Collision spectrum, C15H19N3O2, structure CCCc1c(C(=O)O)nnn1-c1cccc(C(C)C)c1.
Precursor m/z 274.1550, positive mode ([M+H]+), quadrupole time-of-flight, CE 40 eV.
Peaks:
DOMINANT [over 30%]: 188.1441
INTERMEDIATE [5 to 30%]: 91.0549 [C7H7+], 117.0631, 119.0862 [C9H11+], 129.0585, 130.0656, 143.0738, 146.0972, 157.0533, 186.0924
MINOR [up to 5%]: 158.0974
CCS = 167.0
